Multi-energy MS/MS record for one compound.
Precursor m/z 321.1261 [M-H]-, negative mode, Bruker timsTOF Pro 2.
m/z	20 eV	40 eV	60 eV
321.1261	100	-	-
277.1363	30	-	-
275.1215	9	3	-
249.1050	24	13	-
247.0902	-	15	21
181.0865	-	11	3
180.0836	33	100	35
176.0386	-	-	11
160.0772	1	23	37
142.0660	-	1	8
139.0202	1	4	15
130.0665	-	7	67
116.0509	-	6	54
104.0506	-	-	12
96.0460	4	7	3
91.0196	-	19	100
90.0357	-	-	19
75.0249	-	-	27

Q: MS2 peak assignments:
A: 277.1363 C15H18FN2O2-, 249.1050 C13H14FN2O2-, 247.0902 C13H12FN2O2-, 180.0836 C10H11FNO-, 160.0772 C10H10NO-, 130.0665 C9H8N-, 116.0509 C8H6N-, 104.0506 C7H6N-
Q: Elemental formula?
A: C16H19FN2O4
Q: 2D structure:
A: O=C(O)C1CCCN1C(=O)c1ccc(N2CCOCC2)c(F)c1
